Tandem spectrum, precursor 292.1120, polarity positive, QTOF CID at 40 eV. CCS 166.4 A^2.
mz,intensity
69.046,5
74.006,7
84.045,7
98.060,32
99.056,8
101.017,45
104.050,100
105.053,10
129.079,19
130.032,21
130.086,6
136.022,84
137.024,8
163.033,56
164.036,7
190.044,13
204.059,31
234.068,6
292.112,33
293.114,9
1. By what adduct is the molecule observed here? [M+H]+
2. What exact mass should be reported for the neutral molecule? 291.1041
3. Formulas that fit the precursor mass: C8H16F3N3O5 (+1.8 ppm), C14H17N3O2S (+2.0 ppm), C11H16ClF2N5 (-5.2 ppm); 35 CHNOPSFCl formulas within 10 ppm
4. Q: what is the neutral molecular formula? C14H17N3O2S
5. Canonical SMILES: COCC1CN(c2nc(-c3ccccc3)ns2)CCO1
